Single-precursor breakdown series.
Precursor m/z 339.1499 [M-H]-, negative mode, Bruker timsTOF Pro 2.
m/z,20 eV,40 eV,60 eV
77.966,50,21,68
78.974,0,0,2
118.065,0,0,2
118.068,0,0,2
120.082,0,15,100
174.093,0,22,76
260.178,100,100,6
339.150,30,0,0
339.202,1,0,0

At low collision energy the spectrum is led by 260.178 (C15H22N3O-); at high energy, 120.082 (C8H10N-) takes over.
{"fragments": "260.178 C15H22N3O-, 174.093 C11H12NO-, 120.082 C8H10N-, 77.966 NO2S-", "formula": "C15H24N4O3S", "smiles": "Cc1ccc(NC(=O)C(C)N2CCN(S(N)(=O)=O)CC2)cc1C", "name": "N-(3,4-dimethylphenyl)-2-(4-sulfamoylpiperazin-1-yl)propanamide"}
